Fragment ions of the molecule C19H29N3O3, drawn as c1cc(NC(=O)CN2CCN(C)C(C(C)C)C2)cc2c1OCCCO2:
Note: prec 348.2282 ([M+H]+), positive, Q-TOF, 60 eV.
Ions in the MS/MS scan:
strong [30-100%]	97.0766 [C5H9N2+] 112.1019 [C6H12N2+]
medium [5-30%]	98.0969 [C6H12N+] 99.0922 [C5H11N2+] 178.0868 [C10H12NO2+]
weak [0-5%]	70.0660 [C4H8N+] 82.0655 [C5H8N+] 85.0765 [C4H9N2+] 111.0925 [C6H11N2+] 166.0863 [C9H12NO2+]
Collision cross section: 189.1
